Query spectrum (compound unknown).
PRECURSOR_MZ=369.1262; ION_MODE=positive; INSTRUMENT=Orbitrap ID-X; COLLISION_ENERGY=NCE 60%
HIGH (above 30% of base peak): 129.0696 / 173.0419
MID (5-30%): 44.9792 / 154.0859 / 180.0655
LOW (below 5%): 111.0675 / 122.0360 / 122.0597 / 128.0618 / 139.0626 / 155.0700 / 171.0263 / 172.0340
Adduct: [M+H]+
Formula: C20H20N2O3S
Smiles: c1cccc(-c2ccsc2)c1CNC(=O)Nc1cc(OC)cc(OC)c1
